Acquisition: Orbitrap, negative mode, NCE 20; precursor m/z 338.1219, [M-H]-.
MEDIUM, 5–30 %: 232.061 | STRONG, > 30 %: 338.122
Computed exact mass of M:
339.1293
Candidate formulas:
C20H21NO2S (-0.4 ppm), C12H23ClFN5OS (-1.2 ppm), C14H27Cl2N3S (-3.2 ppm), C15H16F3N5O (-4.5 ppm); 25 CHNOPSFCl formulas within 5 ppm
Which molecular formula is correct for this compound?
C20H21NO2S
What's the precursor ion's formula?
C20H20NO2S-
